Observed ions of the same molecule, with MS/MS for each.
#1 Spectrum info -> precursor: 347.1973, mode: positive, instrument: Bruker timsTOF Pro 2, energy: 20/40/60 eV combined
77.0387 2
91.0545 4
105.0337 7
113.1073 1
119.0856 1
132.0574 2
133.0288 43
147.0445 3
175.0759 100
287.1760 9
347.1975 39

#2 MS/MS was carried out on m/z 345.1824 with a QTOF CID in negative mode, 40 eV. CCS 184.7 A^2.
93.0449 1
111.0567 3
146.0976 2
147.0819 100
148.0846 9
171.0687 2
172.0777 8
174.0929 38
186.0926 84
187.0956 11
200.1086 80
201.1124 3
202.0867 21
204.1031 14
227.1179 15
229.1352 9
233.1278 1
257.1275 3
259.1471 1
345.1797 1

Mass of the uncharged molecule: 346.1900 from 347.1973 as [M+H]+, 346.1897 from 345.1824 as [M-H]-.
{"formula": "C19H26N2O4", "fragments": "from the [M-H]- precursor, 202.0867 C12H12NO2-, 200.1086 C13H14NO-, 186.0926 C12H12NO-, 174.0929 C11H12NO-, 147.0819 C10H11O-", "smiles": "CC(CC(=O)O)N1CCN(C(=O)c2cccc3c2OCC3(C)C)CC1", "name": "3-[4-(3,3-dimethyl-2,3-dihydro-1-benzofuran-7-carbonyl)piperazin-1-yl]butanoic acid"}
